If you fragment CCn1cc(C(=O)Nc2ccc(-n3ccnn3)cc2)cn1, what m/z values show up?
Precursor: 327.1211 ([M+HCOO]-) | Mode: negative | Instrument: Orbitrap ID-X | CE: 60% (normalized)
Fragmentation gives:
41.9981=80
44.9977=592
65.0140=59
67.0297=861
80.0375=28
95.0610=395
117.0456=30
129.0453=102
130.0531=236
131.0609=708
155.0609=37
157.0401=999
